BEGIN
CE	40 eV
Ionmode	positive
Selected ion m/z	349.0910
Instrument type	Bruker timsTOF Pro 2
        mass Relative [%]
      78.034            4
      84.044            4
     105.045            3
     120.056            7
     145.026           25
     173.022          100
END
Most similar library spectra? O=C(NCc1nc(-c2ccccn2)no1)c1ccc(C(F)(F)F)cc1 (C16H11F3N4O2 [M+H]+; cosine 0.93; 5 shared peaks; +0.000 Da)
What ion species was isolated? [M+H]+
What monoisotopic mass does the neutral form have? 348.0834
Candidate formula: C16H11F3N4O2
Main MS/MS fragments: 173.022 C8H4F3O+, 145.026 C7H4F3+, 120.056 C6H6N3+
Loss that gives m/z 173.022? C8H8N4O
Canonical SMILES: O=C(NCc1nc(-c2ccccn2)no1)c1cccc(C(F)(F)F)c1
